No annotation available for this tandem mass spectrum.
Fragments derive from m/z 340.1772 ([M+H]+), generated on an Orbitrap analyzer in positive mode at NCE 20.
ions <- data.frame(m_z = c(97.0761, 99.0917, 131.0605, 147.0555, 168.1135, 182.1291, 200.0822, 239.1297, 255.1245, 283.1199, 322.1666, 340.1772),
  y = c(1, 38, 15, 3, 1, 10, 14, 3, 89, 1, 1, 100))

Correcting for [M+H]+, the parent compound comes out at 340.1772 - 1.0073 = 339.1699 Da.
16 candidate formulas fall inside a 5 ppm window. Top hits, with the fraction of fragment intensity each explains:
C9H23FN9O2P +0.8 ppm, 90%
C18H21N5O2 +1.2 ppm, 100%
C10H25N7O4S +3.1 ppm, 90%
C13H22ClN9 +3.7 ppm, 90%
Assigning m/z 182.1291 as C9H16N3O+ works for C18H21N5O2; the same peak has no subformula in C13H22ClN9.
Fragment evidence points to C18H21N5O2; deviation +1.2 ppm, 11 rings plus double bonds.
Candidate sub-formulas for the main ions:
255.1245 C14H15N4O+, loss of C4H7NO
200.0822 C11H10N3O+, loss of C7H12N2O
182.1291 C9H16N3O+, loss of C9H6N2O
131.0605 C8H7N2+, loss of C10H15N3O2
99.0917 C5H11N2+, loss of C13H11N3O2
Explained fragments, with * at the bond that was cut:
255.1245 *CN1CCN(C(=O)c2nccc3cccnc23)CC1
182.1291 *N1CCN(CC(=O)NCC=C)CC1
131.0605 *c1nccc2cccnc12
99.0917 *CN1CCN(*)CC1
Note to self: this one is C=CCNC(=O)CN1CCN(C(=O)c2nccc3cccnc23)CC1, C18H21N5O2.
